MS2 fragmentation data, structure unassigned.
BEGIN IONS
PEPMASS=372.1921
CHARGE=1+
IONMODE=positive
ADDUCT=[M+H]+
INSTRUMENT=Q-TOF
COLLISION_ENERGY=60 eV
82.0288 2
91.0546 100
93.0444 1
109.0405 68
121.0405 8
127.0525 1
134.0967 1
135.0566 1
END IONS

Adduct [M+H]+ -> M = 372.1921 - 1.0073 = 371.1848 Da
Within 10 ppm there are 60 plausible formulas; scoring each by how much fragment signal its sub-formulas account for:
C20H25N3O4 +0.9 ppm, 100%
C13H25N9O2S -1.0 ppm, 100%
C17H26FN3O5 -2.2 ppm, 100%
C14H26N7O3P +3.6 ppm, 100%
C13H22FN9O3 +5.0 ppm, 100%
Tie-break: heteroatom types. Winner C20H25N3O4 (+0.9 ppm, RDBE 10); runner-up C13H25N9O2S needs more element kinds.
Fragment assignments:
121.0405 C6H5N2O+, loss of C14H21NO3
109.0405 C5H5N2O+, loss of C15H21NO3
91.0546 C7H7+, loss of C13H19N3O4; benzyl/tropylium
Substructure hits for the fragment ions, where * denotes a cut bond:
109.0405 *C(=O)c1cnn(*)c1C
91.0546 *Cc1ccccc1
It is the C20H25N3O4 compound drawn as Cc1c(C(=O)N(Cc2ccccc2)C(C)C(=O)O)cnn1C1CCOCC1.
